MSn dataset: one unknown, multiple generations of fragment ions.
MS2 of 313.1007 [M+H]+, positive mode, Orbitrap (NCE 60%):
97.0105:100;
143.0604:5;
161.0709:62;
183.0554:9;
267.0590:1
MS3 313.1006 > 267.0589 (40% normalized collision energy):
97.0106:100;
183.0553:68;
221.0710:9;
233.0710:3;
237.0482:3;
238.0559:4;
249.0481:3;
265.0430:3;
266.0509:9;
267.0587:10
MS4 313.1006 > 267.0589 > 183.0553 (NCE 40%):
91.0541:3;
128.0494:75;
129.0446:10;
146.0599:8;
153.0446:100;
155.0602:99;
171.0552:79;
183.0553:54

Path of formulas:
C17H17N2O2S+ -(C2H6O)-> C15H11N2OS+ -(C4H4S)-> C11H7N2O+
1. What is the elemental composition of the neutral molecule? C17H16N2O2S
2. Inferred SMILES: CCOc1ccc2cccc(NC(=O)Cc3cccs3)c2n1
